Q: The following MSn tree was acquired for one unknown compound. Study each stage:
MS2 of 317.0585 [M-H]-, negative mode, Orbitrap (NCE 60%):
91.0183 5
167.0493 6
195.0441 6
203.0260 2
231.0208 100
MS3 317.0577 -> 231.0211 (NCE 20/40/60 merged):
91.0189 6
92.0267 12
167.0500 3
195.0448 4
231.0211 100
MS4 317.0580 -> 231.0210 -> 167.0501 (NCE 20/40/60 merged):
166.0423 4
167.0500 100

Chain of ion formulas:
C17H14ClO4- -(C4H6O2)-> C13H8ClO2- -(CHClO)-> C12H7O-
formula: C17H15ClO4
smiles: CC(C)(Oc1ccc(C(=O)c2ccc(Cl)cc2)cc1)C(=O)O
name: Fenofibric acid
